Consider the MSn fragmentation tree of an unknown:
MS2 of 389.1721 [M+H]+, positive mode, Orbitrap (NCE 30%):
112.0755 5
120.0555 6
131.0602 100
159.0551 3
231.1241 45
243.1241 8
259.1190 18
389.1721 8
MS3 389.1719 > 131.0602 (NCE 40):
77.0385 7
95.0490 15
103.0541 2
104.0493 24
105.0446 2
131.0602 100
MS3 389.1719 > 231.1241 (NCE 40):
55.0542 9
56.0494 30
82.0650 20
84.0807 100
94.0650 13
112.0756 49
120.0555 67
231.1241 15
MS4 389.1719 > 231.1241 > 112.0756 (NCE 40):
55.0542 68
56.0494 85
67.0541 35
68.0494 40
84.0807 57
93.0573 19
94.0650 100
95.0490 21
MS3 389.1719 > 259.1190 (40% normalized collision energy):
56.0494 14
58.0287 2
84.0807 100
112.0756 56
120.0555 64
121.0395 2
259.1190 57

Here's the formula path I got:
C21H21N6O2+ -(C13H14N4O2)-> C8H7N2+
C21H21N6O2+ -(C9H6N2O)-> C12H15N4O+ -(C6H5N3)-> C6H10NO+
C21H21N6O2+ -(C8H6N2)-> C13H15N4O2+
What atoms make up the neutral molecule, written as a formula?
C21H20N6O2
Structure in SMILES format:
O=C(Cn1ncc2ccccc21)N1CCC(c2nc(-c3ccccn3)no2)CC1
